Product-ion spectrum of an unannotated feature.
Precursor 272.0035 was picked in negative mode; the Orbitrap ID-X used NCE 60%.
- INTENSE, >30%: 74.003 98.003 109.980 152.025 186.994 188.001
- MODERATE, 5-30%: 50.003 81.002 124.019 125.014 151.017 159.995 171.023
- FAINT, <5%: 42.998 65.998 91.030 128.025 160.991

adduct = [M-H]-
formula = C10H6ClF2N3O2
smiles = O=C(O)c1cnn(-c2ncccc2Cl)c1C(F)F
